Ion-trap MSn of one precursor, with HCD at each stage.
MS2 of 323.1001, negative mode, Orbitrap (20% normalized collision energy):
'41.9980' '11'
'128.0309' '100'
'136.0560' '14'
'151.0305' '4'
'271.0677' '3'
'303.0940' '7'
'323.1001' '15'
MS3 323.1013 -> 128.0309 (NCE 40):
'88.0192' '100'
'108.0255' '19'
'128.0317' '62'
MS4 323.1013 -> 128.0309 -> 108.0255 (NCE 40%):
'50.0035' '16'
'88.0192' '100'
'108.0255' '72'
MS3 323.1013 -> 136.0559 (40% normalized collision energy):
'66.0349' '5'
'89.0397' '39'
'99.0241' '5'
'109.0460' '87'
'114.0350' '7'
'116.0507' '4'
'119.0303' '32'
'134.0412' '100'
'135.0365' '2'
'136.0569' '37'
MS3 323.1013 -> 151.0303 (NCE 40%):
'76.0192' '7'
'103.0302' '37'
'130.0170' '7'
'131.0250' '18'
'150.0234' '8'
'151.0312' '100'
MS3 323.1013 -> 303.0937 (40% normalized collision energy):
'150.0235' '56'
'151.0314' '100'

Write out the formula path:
C16H14F3N2O2- -(C10H10FNO2)-> C6H4F2N- -(FH)-> C6H3FN-
C16H14F3N2O2- -(C8H7F2NO2)-> C8H7FN-
C16H14F3N2O2- -(FH)-> C16H13F2N2O2-
1. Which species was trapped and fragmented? [M-H]-
2. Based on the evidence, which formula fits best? C16H15F3N2O2
3. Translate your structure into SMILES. COC(CNC(=O)Nc1c(F)cccc1F)c1cccc(F)c1
